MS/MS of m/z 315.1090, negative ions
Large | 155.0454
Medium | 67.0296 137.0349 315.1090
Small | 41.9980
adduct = [M-H]-
neutral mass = 316.1172
candidate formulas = C9H17N8O3P (+0.5 ppm), C13H18F2N4OS (-2.1 ppm), C15H16N4O4 (-2.8 ppm), C9H21ClN4O6 (+4.2 ppm); 24 CHNOPSFCl formulas within 5 ppm
formula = C15H16N4O4
fragments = 155.0454 C6H7N2O3-; 137.0349 C6H5N2O2-; 67.0296 C3H3N2-; 41.9980 CNO-
diagnostic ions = 41.9980 = cyanate
smiles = O=C(CN1C(=O)CCC1=O)NCC(c1ccco1)n1cccn1
instrument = Orbitrap ID-X
collision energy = 20% (normalized)
